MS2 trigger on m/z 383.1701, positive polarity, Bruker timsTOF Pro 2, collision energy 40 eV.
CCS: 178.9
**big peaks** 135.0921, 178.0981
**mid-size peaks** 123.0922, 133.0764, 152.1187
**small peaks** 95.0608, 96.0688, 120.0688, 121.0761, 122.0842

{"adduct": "[M+H]+", "formula": "C18H21F3N4O2", "fragments": "152.1187 C8H14N3+; 135.0921 C8H11N2+; 133.0764 C8H9N2+; 123.0922 C7H11N2+; 122.0842 C7H10N2+", "groups": "urea; benzene ring; pyrrolidine; imidazole; trifluoromethyl", "smiles": "Cn1ccnc1C1CCN(C(=O)NCCc2ccccc2OC(F)(F)F)C1", "name": "3-(1-methyl-1H-imidazol-2-yl)-N-{2-[2-(trifluoromethoxy)phenyl]ethyl}pyrrolidine-1-carboxamide"}
